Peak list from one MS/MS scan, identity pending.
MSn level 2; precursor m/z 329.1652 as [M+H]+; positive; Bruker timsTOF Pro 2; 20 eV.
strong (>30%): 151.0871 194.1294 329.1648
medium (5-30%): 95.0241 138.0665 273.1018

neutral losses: C4H8 (butene) to 273.1018
formula: C14H24N4O3S
groups: amide; tertiary amine; pyrazole
smiles: CC(C)(C)n1cc(C(=O)NCCN2CCS(=O)(=O)CC2)cn1
